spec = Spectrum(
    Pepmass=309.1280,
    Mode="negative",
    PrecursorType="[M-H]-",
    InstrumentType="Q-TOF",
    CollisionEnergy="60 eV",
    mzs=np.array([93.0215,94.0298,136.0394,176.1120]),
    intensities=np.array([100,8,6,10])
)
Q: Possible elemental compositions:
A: C15H22N2O3S (+0.5 ppm), C15H19F5O (-1.1 ppm), C13H24FO5P (+2.4 ppm), C10H17F3N6O2 (-4.0 ppm); 37 CHNOPSFCl formulas within 10 ppm
Q: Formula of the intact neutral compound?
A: C15H22N2O3S
Q: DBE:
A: 6
Q: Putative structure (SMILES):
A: CS(=O)CCNC(=O)c1ccnc(OC2CCCCC2)c1
Q: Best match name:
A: 2-(cyclohexyloxy)-N-(2-methanesulfinylethyl)pyridine-4-carboxamide
